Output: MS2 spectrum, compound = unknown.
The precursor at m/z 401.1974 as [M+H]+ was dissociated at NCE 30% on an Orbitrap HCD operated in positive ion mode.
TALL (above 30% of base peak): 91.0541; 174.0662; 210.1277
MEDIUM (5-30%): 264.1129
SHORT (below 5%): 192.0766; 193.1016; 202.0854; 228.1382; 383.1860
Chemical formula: C24H24N4O2. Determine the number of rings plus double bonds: 15. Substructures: amide; alcohol; benzene ring; pyridine; imidazole. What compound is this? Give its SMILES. O=C(CCc1nc2ncccc2[nH]1)N(Cc1ccccc1)CC(O)c1ccccc1.
